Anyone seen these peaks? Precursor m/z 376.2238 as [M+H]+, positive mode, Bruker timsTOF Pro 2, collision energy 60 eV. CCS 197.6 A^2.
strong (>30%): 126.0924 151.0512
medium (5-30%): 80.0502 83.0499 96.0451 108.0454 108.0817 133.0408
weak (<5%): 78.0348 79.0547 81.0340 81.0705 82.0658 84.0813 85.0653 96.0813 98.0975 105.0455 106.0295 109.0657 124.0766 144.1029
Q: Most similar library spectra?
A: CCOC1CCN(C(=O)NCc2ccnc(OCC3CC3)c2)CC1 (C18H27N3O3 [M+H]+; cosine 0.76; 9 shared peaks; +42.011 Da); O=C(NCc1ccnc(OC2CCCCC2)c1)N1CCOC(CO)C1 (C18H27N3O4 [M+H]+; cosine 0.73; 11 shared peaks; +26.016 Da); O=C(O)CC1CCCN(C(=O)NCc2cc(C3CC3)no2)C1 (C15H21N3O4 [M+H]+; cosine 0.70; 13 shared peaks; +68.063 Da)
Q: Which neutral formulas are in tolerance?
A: C13H26F5N7 (-1.2 ppm), C20H29N3O4 (+1.9 ppm), C10H30FN9O3S (-3.0 ppm), C17H33ClF3NO2 (+3.5 ppm), C18H26FN7O (-4.7 ppm); 40 CHNOPSFCl formulas within 10 ppm
Q: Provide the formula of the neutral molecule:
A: C20H29N3O4
Q: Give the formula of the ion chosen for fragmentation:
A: C20H30N3O4+
Q: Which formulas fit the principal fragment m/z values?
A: 151.0512 C7H7N2O2+, 133.0408 C7H5N2O+, 126.0924 C7H12NO+, 108.0454 C6H6NO+, 96.0451 C5H6NO+
Q: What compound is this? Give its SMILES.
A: O=C(O)CC1CCCN(C(=O)NCc2ccc(OC3CCCCC3)nc2)C1
